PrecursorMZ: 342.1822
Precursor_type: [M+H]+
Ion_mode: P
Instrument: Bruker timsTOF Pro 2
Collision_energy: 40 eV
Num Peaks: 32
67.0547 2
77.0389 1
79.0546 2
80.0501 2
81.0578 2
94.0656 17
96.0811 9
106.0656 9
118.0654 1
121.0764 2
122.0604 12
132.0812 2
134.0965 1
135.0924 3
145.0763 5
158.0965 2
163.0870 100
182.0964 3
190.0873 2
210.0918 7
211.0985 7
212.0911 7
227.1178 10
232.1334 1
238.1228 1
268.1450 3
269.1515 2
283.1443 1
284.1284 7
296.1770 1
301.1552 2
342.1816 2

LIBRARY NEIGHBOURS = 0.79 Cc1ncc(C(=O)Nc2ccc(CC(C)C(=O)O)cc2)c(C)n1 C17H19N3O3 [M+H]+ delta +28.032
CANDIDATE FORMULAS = C19H23N3O3 (+2.9 ppm), C17H25F2N3S (+3.5 ppm), C10H28N7O2PS (-4.0 ppm), C12H28FN5OS2 (+8.8 ppm); 41 CHNOPSFCl formulas within 10 ppm
FORMULA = C19H23N3O3
SMILES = Cc1ncc(C(=O)Nc2ccc(CC(C)C(=O)O)cc2)c(C(C)C)n1
NAME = 2-methyl-3-{4-[2-methyl-4-(propan-2-yl)pyrimidine-5-amido]phenyl}propanoic acid
